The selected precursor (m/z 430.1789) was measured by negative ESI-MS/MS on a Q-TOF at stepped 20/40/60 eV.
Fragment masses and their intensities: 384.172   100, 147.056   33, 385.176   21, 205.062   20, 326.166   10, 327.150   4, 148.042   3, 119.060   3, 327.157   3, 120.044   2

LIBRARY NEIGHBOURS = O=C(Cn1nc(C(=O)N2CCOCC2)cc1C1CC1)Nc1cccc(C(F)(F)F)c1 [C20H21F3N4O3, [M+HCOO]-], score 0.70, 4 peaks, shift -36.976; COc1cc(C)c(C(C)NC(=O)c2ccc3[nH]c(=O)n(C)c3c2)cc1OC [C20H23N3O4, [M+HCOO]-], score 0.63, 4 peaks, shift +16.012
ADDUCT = [M+HCOO]-
FORMULA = C21H24FN3O3
NEUTRAL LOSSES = CH2O2 (formic acid from the adduct) to 384.172
SMILES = NC(=O)COc1cccc(CNC(=O)N2CCC(Cc3ccc(F)cc3)C2)c1
